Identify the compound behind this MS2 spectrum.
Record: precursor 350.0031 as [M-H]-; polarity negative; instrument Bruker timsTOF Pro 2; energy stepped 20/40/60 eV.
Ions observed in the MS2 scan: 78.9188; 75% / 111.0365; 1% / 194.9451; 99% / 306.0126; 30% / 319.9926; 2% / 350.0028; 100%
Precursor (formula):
C15H13BrNO4-
Which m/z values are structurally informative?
78.9188 = bromide
Molecular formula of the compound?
C15H14BrNO4
Structure, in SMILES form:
CC1(C(=O)O)CCN(C(=O)c2cc3cccc(Br)c3o2)C1
